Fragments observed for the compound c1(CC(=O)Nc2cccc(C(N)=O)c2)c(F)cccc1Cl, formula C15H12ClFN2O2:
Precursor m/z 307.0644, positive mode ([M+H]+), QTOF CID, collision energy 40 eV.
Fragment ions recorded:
77.039   6 [C6H5+]
92.050   9 [C6H6N+]
94.065   33 [C6H8N+]
120.044   3 [C7H6NO+]
132.045   6 [C8H6NO+]
143.006   100 [C7H5ClF+]
198.072   13 [C13H9FN+]
199.080   17 [C13H10FN+]
214.042   3 [C13H9ClN+]
226.066   3 [C14H9FNO+]
227.075   6
234.049   4 [C13H10ClFN+]
262.044   6 [C14H10ClFNO+]
290.038   9 [C15H10ClFNO2+]
CCS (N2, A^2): 173.4
